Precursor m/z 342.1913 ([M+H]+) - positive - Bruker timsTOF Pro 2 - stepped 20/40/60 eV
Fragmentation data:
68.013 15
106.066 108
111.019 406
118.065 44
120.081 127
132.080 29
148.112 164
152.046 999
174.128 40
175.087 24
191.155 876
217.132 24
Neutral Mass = 341.1852
Precursor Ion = C18H24N5O2+
Fragments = 191.155 C12H19N2+, 152.046 C6H6N3O2+, 148.112 C10H14N+
Formula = C18H23N5O2
Rdbe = 10
Groups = methoxy, aniline nitrogen, urea, benzene ring, piperazine, pyrimidine
Smiles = CCC1CN(c2ccccc2)CCN1C(=O)Nc1cc(OC)ncn1
